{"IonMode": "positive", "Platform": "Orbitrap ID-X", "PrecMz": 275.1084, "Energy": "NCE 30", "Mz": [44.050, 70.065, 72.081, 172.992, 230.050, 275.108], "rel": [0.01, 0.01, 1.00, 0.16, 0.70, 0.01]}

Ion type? [M+H]+. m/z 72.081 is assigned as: C4H10N+. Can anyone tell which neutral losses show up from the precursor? C2H7N (dimethylamine or ethylamine) to 230.050. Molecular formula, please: C13H20Cl2N2. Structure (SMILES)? CN(C)CCN(C)CCc1ccc(Cl)c(Cl)c1.
